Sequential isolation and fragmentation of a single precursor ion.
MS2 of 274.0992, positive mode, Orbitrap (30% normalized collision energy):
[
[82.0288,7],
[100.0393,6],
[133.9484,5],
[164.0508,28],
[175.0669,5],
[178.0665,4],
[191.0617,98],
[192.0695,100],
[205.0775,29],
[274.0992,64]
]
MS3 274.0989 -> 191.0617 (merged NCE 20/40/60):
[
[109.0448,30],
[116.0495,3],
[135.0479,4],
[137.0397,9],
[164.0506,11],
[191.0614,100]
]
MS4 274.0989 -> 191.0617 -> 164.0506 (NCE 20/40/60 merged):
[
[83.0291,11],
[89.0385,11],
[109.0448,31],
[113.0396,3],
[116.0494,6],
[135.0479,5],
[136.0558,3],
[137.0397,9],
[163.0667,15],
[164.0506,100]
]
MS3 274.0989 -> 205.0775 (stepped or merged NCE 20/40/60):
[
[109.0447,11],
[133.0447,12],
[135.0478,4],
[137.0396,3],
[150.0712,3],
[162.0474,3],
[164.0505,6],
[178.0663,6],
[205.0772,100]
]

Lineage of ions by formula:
C14H13FN3O2+ -(C4H5NO)-> C10H8FN2O+ -(CHN)-> C9H7FNO+
C14H13FN3O2+ -(C3H3NO)-> C11H10FN2O+
ADDUCT	[M+H]+
FORMULA	C14H12FN3O2
SMILES	Cn1nccc1-c1ccc(F)cc1OCc1ccon1
